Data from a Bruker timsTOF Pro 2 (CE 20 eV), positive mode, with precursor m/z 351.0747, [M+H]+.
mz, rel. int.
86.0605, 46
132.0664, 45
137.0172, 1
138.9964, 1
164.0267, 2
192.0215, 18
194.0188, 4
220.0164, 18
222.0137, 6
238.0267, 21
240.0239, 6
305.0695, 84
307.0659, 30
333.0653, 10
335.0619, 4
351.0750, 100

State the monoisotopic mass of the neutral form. 350.0669. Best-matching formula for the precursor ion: C16H16ClN2O5+. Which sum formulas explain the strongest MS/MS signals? 333.0653 C16H14ClN2O4+, 305.0695 C15H14ClN2O3+, 220.0164 C11H7ClNO2+, 192.0215 C10H7ClNO+, 132.0664 C5H10NO3+, 86.0605 C4H8NO+. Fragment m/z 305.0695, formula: C15H14ClN2O3+. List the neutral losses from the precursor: H2O (water) to 333.0653; CH2O2 (formic acid (or H2O + CO)) to 305.0695. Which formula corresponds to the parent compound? C16H15ClN2O5. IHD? 10. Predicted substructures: carboxylic acid, amide, benzene ring, morpholine, aryl chloride. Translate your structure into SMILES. O=C(O)C1COCCN1C(=O)Cc1coc(-c2ccc(Cl)cc2)n1.
